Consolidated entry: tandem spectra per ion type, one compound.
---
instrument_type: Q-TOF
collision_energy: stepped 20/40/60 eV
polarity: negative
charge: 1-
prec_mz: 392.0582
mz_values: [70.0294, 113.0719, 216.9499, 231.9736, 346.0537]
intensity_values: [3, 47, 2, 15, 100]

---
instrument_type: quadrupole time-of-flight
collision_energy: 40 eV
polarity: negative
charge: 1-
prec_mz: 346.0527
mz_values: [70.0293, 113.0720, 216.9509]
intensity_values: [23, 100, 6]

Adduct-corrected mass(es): 347.0600 from 392.0582 as [M+HCOO]-; 347.0600 from 346.0527 as [M-H]-.
State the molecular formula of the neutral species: C14H16Cl2FN3O2
Main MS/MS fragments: from the [M+HCOO]- precursor, 346.0537 C14H15Cl2FN3O2-; 231.9736 C9H5Cl2FNO-; 113.0719 C5H9N2O-
Candidate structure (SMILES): CC(NC(=O)N1CCC(C(N)=O)C1)c1cc(F)c(Cl)cc1Cl
Name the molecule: N1-[1-(2,4-dichloro-5-fluorophenyl)ethyl]pyrrolidine-1,3-dicarboxamide
